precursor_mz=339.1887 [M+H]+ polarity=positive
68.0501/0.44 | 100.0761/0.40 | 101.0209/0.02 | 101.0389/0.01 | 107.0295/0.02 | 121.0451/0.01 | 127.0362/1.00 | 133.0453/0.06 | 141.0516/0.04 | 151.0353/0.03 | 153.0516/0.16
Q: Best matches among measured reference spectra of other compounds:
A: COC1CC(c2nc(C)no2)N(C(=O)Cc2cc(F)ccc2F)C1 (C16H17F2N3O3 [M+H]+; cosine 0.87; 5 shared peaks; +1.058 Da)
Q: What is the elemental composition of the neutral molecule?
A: C18H24F2N2O2
Q: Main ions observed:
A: 127.0362 C7H5F2+, 100.0761 C5H10NO+, 68.0501 C4H6N+
Q: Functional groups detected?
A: amide, methoxy, secondary amine, benzene ring, pyrrolidine, aryl fluoride
Q: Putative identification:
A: (2R,4S)-N-{[1-(2,6-difluorophenyl)cyclopentyl]methyl}-4-methoxypyrrolidine-2-carboxamide
Q: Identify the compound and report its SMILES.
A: COC1CNC(C(=O)NCC2(c3c(F)cccc3F)CCCC2)C1
Q: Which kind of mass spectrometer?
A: Bruker timsTOF Pro 2
Q: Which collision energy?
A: 60 eV
Q: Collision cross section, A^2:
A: 179.7
